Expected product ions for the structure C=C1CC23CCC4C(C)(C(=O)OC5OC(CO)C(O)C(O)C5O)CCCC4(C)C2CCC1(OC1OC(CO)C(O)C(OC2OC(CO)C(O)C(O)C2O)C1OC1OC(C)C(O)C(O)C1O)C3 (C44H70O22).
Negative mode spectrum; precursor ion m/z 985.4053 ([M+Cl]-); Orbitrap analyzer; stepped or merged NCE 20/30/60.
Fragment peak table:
s [> 30 %]: 317.2108. m [5–30 %]: 59.0132 [C2H3O2-] / 71.0132 [C3H3O2-] / 85.0292 [C4H5O2-] / 113.0236 [C5H5O3-] / 413.2322 / 479.2642 [C26H39O8-] / 787.3778.
